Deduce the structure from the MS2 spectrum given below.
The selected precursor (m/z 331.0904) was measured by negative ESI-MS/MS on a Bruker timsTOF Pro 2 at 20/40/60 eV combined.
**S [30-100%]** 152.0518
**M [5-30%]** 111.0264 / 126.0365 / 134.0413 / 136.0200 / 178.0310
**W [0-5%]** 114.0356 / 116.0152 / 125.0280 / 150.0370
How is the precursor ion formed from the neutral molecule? [M-H]-. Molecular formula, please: C17H14F2N2O3. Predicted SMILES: c1(F)cccc(C(=O)NCC(=O)N2CCOc3cc(F)ccc32)c1.
